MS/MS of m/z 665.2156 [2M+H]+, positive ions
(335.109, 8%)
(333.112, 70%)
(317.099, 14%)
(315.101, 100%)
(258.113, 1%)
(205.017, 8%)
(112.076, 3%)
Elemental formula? C16H17ClN4O2
Substructure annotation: amide, lactam, benzene ring, pyrazole, aryl chloride
Candidate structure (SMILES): O=C1CCCC(CNC(=O)c2ccn(-c3ccccc3Cl)n2)N1
Molecule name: 1-(2-chlorophenyl)-N-{[(2R)-6-oxopiperidin-2-yl]methyl}-1H-pyrazole-3-carboxamide
Which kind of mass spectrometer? Bruker timsTOF Pro 2
Collision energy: stepped 20/40/60 eV
Collision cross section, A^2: 242.3
